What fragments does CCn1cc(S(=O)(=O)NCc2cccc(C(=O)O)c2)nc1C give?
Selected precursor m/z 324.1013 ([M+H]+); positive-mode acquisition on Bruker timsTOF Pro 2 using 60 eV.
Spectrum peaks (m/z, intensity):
intense (> 30 %) | 77.0392 [C6H5+] 79.0548 [C6H7+] 107.0496 [C7H7O+] 135.0445 [C8H7O2+]
moderate (5–30 %) | 89.0392 [C7H5+] 91.0549 [C7H7+] 117.0341 [C8H5O+]
faint (≤ 5 %) | 104.0496 [C7H6N+] 106.0656 [C7H8N+] 110.0837 [C6H10N2+] 133.0291 [C8H5O2+] 173.0388
Collision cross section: 168.1
